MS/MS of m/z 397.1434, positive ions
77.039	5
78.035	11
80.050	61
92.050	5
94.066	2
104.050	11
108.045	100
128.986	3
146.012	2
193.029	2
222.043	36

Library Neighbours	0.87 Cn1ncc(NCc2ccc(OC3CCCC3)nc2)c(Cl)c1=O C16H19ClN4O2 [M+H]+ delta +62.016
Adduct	[M+H]+
Formula	C21H21ClN4O2
Rdbe	13
Smiles	c1(NCc2cccnc2OC2CCCC2)cnn(-c2ccccc2)c(=O)c1Cl
Name	4-chloro-5-({[2-(cyclopentyloxy)pyridin-3-yl]methyl}amino)-2-phenyl-2,3-dihydropyridazin-3-one
Instrument	Bruker timsTOF Pro 2
Collision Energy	60 eV
Ccs	194.4
